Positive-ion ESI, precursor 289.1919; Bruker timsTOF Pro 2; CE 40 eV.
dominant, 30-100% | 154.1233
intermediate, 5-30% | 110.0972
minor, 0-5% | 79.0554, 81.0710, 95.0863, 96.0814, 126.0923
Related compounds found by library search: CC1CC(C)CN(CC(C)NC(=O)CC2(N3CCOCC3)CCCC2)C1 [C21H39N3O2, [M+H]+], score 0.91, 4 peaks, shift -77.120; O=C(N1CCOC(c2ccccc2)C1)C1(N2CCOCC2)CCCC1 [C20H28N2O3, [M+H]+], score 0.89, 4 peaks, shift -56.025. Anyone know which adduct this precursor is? [M+H]+. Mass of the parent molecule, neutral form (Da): 288.1838. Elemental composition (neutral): C17H24N2O2. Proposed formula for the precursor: C17H25N2O2+. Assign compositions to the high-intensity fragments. 154.1233 C9H16NO+; 110.0972 C7H12N+; 81.0710 C6H9+. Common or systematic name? N-(4-methylphenyl)-2-{8-oxa-2-azaspiro[4.5]decan-2-yl}acetamide. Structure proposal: Cc1ccc(NC(=O)CN2CCC3(CCOCC3)C2)cc1.
